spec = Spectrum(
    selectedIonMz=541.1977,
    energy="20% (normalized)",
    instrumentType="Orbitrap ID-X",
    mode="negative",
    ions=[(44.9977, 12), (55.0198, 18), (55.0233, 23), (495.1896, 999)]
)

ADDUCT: [M+HCOO]-
FORMULA: C25H29ClN6O3
PRECURSOR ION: C26H30ClN6O5-
FRAGMENTS: 495.1896 C25H28ClN6O3-
NEUTRAL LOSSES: CH2O2 (formic acid from the adduct) to 495.1896
SMILES: C1CN(C)CCN1c1ccc(Nc2ncc(Cl)c(Oc3cccc(NC(=O)CC)c3)n2)c(OC)c1
